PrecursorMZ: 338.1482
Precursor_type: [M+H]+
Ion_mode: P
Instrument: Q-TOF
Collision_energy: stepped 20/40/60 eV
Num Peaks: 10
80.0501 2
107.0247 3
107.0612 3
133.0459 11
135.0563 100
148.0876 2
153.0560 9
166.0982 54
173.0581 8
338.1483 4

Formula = C17H18F3N3O
Smiles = CC(c1ccc(C(F)(F)F)cc1)N(C)C(=O)c1cn2c(n1)CCC2
